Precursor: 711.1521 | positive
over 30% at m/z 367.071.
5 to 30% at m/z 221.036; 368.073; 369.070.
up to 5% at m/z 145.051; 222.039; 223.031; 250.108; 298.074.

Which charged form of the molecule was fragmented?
[2M+Na]+
If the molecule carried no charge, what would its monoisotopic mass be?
344.0806
Neutral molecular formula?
C15H15F3N2O2S
Inferred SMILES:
O=C(C#CC1CC1)NCCN=S(=O)(c1ccccc1)C(F)(F)F
Which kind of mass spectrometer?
Bruker timsTOF Pro 2
Collision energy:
stepped 20/40/60 eV
CCS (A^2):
253.1
